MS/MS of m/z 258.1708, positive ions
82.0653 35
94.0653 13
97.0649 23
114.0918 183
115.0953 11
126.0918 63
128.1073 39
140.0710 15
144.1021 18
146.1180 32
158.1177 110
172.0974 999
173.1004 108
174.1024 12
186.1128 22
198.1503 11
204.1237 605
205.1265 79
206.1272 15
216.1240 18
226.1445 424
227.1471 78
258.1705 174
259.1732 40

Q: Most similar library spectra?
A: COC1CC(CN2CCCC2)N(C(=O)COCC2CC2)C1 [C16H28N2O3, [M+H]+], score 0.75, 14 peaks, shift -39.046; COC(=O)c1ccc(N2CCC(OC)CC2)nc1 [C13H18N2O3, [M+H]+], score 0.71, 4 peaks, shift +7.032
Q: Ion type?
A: [M+H]+
Q: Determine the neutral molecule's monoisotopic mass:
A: 257.1627
Q: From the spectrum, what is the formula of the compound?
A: C13H23NO4
Q: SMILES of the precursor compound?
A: COCC1CC(OC)CN1C(=O)COCC1CC1
Q: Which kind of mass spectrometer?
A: Bruker timsTOF Pro 2
Q: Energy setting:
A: 20 eV
Q: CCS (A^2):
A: 158.1
